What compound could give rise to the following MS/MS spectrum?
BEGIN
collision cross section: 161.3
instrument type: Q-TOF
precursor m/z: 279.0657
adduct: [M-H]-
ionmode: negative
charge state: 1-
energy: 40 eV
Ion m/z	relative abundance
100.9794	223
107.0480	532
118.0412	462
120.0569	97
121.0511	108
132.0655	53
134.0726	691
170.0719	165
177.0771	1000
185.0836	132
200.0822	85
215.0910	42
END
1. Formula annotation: C12H13ClN4O2
2. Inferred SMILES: O=C(c1ccoc1Cl)N1CCCCC1c1nc[nH]n1
